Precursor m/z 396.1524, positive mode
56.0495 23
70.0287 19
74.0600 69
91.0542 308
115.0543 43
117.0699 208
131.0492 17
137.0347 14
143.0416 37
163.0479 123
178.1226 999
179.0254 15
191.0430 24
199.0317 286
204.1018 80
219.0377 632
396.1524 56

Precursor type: [M+H]+. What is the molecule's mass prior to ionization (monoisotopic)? 395.1457. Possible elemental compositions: C19H20F3N3O3 (-1.4 ppm), C14H29ClF2NO5P (+2.9 ppm), C10H23F2N5O9 (-3.2 ppm); 68 CHNOPSFCl formulas within 5 ppm. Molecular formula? C19H20F3N3O3. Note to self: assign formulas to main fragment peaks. 219.0377 C8H6F3N2O2+, 204.1018 C12H14NO2+, 199.0317 C8H5F2N2O2+, 178.1226 C11H16NO+, 163.0479 C6H6F3N2+, 117.0699 C9H9+, 91.0542 C7H7+, 74.0600 C3H8NO+. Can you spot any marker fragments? 91.0542 = benzyl/tropylium. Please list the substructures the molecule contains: urea; benzene ring; pyridine; morpholine; trifluoromethyl. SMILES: O=C(Nc1cccn(CC(F)(F)F)c1=O)N1CCOC(Cc2ccccc2)C1. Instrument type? Orbitrap ID-X. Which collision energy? stepped or merged NCE 15/20/60.
